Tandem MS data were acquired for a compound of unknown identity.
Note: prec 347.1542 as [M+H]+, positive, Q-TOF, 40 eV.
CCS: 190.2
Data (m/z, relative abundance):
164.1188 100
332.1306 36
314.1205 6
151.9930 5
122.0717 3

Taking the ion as [M+H]+, the neutral mass is 347.1542 - 1.0073 = 346.1469 Da.
Candidates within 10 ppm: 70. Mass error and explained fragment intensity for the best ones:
C17H22N4O2S +1.7 ppm, 100%
C16H26O6S +5.5 ppm, 100%
C13H22N4O7 -5.6 ppm, 100%
Coverage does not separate C17H22N4O2S from C16H26O6S; the formula is C17H22N4O2S (+1.7 ppm, RDBE 9).
Assign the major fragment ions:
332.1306 C16H20N4O2S+, loss of a methyl radical (CH3)
314.1205 C16H18N4OS+, loss of CH5O
164.1188 C9H14N3+, loss of C8H9NO2S
122.0717 C6H8N3+, loss of C11H15NO2S
Interpreted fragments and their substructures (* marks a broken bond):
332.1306 *S(=O)c1ccc(C(=O)NCCc2nnc3n2CCCCC3)cc1
164.1188 *CCc1nnc2n1CCCCC2
The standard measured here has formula C17H22N4O2S and structure CS(=O)c1ccc(C(=O)NCCc2nnc3n2CCCCC3)cc1.
